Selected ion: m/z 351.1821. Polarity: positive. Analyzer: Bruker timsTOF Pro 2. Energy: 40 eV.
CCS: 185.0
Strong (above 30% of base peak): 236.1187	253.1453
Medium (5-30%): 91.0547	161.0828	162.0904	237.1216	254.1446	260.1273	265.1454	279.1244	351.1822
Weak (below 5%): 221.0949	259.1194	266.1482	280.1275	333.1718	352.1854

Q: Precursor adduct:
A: [M+H]+
Q: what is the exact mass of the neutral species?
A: 350.1743
Q: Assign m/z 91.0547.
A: C7H7+
Q: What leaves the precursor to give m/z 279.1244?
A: C4H8O
Q: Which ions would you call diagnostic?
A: 91.0547 = benzyl/tropylium
Q: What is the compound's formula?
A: C20H22N4O2
Q: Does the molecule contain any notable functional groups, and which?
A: amide; benzene ring; pyrimidine
Q: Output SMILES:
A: Cc1c(C)n(Cc2ccccc2)c2ncnc(NC(=O)C3CCOC3)c12
